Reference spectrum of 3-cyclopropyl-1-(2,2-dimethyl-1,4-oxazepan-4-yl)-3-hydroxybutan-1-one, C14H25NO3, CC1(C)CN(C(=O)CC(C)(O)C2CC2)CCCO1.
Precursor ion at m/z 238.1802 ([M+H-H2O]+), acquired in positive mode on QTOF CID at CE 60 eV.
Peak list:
- Abundant (over 30%): 77.039,79.055 [C6H7+],81.071 [C6H9+]
- Less abundant (5 to 30%): 80.050 [C5H6N+],82.065 [C5H8N+],84.045 [C4H6NO+],86.098 [C5H12N+],94.065 [C6H8N+]
Collision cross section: 153.6
